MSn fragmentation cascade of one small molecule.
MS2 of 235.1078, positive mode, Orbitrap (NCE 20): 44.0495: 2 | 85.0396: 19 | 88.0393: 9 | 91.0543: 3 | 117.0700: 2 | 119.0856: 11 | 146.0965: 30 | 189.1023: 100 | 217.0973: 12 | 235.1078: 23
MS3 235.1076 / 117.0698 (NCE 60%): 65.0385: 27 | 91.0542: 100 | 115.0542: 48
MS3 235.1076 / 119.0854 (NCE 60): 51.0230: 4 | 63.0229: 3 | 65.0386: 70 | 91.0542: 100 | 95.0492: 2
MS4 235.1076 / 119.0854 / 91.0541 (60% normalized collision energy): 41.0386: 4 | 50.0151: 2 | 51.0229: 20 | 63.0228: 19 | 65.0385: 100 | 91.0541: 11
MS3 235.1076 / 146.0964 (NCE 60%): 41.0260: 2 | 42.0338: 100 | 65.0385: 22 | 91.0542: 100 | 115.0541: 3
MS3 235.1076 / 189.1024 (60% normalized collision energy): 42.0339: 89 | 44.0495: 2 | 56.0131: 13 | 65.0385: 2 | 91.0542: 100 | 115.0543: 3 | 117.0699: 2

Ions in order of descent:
C12H15N2O3+, minus C3H6N2O3 gives C9H9+
C12H15N2O3+, minus C3H4N2O3 gives C9H11+, minus C2H4 gives C7H7+
C12H15N2O3+, minus C2H3NO3 gives C10H12N+
C12H15N2O3+, minus CH2O2 gives C11H13N2O+
1. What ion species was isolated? [M+H]+
2. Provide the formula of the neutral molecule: C12H14N2O3
3. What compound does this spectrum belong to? 2-(2-oxo-4-phenyl-1,3-diazinan-1-yl)acetic acid
4. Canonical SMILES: O=C(O)CN1CCC(c2ccccc2)NC1=O
